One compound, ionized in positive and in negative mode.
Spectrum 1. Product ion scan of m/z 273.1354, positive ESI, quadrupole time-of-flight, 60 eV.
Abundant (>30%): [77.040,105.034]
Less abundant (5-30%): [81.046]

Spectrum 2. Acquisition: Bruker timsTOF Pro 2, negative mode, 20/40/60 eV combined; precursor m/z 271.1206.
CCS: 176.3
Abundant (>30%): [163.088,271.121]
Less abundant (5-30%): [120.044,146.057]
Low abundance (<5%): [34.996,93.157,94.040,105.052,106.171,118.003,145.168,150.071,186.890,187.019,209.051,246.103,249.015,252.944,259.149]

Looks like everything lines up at 272.1281 from 273.1354 as [M+H]+, 272.1279 from 271.1206 as [M-H]- neutral.
{"formula": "C14H16N4O2", "fragments": "from the [M-H]- precursor, 163.088 C9H11N2O-; 120.044 C7H6NO-", "smiles": "O=C(Cn1cccn1)NCCNC(=O)c1ccccc1"}
